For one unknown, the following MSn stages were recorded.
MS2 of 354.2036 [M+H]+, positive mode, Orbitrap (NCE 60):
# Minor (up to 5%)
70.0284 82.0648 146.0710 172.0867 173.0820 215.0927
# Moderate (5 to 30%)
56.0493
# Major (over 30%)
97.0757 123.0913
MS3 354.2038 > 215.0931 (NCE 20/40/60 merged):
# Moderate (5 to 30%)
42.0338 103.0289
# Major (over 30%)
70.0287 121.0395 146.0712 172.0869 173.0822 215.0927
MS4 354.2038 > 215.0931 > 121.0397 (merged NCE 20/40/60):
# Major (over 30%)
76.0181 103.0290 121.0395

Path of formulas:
C18H24N7O+ -(C7H13N3)-> C11H11N4O+
Identify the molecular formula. C18H23N7O. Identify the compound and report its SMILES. Cc1c(C(C)NC(=O)N2CCN(c3ccc(C#N)cn3)CC2)cnn1C.
